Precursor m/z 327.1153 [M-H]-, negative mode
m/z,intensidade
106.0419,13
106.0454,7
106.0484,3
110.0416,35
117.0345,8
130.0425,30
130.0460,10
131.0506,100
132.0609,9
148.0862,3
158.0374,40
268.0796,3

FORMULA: C18H17FN2O3
PRECURSOR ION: C18H16FN2O3-
FRAGMENTS: 158.0374 C10H6O2-, 131.0506 C9H7O-, 110.0416 C6H5FN-
SMILES: COc1cccc(C2CC2C(=O)Nc2ccc(F)c(C(N)=O)c2)c1
NAME: 2-fluoro-5-[2-(3-methoxyphenyl)cyclopropaneamido]benzamide
INSTRUMENT: Bruker timsTOF Pro 2
COLLISION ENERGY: 60 eV
CCS: 187.0
